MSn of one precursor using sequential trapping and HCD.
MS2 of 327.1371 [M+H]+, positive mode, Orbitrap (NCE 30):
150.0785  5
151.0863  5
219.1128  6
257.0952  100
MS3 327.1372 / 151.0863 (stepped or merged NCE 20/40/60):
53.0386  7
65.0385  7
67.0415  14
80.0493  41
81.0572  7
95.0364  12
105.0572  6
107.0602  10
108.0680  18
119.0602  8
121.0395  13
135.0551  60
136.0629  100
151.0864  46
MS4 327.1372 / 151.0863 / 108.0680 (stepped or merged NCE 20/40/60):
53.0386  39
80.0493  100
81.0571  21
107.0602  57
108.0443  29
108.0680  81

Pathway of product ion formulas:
C15H23N2O4S+, minus C7H12O3S gives C8H11N2O+, minus C2H3O gives C6H8N2+
1. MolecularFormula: C15H22N2O4S
2. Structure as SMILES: O=S(=O)(Nc1ccc2c(c1)OCC(C)(C)C(=O)N2C)C(C)C
